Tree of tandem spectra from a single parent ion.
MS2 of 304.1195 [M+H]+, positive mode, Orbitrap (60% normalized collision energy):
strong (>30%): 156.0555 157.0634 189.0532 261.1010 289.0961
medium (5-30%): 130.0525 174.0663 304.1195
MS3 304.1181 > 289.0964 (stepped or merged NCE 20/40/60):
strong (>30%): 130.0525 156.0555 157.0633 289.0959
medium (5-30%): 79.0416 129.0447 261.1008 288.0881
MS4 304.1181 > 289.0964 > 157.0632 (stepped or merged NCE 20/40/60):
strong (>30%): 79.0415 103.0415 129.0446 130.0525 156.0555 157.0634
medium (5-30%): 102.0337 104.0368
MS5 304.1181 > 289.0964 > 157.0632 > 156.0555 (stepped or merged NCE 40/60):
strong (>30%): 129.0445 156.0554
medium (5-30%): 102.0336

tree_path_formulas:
C17H14N5O+ -(CH3)-> C16H11N5O+
1. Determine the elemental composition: C17H13N5O
2. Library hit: 2-(4-methoxyphenyl)-7-(pyridin-3-yl)[1,2,4]triazolo[1,5-a]pyrimidine
3. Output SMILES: COc1ccc(-c2nc3nccc(-c4cccnc4)n3n2)cc1
